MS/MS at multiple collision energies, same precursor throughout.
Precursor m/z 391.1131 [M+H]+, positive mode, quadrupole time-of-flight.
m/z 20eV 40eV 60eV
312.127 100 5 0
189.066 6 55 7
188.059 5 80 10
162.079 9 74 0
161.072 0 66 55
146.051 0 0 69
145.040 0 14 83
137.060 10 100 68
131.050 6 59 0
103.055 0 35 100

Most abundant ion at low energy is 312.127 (C18H17FN2O2+); at high energy it is 103.055 (C8H7+).
Q: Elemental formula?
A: C19H19FN2O4S
Q: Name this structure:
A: 5-(1-fluoro-2-phenylethyl)-3-[(4-methanesulfonyl-3-methoxyphenyl)methyl]-1,2,4-oxadiazole
Q: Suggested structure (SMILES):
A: COc1cc(Cc2noc(C(F)Cc3ccccc3)n2)ccc1S(C)(=O)=O
